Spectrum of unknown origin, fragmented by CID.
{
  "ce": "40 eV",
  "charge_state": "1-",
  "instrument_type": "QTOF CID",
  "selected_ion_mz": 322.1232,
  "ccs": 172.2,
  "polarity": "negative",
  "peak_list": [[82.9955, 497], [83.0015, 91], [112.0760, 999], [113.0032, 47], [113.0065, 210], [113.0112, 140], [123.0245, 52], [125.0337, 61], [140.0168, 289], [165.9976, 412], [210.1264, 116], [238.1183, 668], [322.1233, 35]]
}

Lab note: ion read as [M-H]-, so M = 322.1232 + 1.0073 = 323.1305 Da.
Mass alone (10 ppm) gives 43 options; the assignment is C15H21N3O3S, error +0.4 ppm, RDBE 7.
Product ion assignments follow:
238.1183 C11H16N3O3-, loss of C4H4S
165.9976 C7H4NO2S-, loss of C8H16N2O
140.0168 C6H6NOS-, loss of C9H14N2O2
113.0065 C5H5OS-, loss of C10H15N3O2
112.0760 C6H10NO-, loss of C9H10N2O2S
83.0015 C3HNO2-, loss of C12H19N2OS
82.9955 C4H3S-, loss of C11H17N3O3
Fragment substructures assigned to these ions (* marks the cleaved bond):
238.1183 *C(=O)NCC(=O)NCCN1CCCCCC1=O
165.9976 *C(=O)CNC(=O)c1ccsc1
140.0168 *CNC(=O)c1ccsc1
113.0065 *C(=O)c1ccsc1
The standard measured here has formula C15H21N3O3S and structure O=C(CNC(=O)c1ccsc1)NCCN1CCCCCC1=O.
